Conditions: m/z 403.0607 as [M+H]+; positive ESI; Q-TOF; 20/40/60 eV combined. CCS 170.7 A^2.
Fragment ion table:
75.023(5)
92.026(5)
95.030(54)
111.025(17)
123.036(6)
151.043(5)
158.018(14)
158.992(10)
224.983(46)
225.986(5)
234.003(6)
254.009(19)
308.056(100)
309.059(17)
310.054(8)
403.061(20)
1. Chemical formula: C13H17F3N2O5S2
2. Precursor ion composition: C13H18F3N2O5S2+
3. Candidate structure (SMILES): c1(OC(F)(F)F)ccccc1S(=O)(=O)N1CCCC(NS(C)(=O)=O)C1
